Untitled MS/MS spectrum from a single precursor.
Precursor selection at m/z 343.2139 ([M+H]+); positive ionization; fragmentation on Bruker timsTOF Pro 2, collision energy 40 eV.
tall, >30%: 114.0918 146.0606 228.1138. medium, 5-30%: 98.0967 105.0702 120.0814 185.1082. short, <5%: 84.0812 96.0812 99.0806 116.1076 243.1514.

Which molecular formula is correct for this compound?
C19H26N4O2
Any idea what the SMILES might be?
c1ccc(CNC(=O)N2CCCC2(C)CO)cc1Cn1ccnc1C
